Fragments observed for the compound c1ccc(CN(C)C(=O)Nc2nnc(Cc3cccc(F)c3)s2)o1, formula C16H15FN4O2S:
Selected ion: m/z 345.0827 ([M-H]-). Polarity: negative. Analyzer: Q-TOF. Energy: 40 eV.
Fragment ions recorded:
mz | int
83.050 | 2
92.050 | 4
94.030 | 6
108.045 | 3
110.061 | 100
135.056 | 4
178.062 | 81
Ion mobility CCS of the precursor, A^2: 187.5
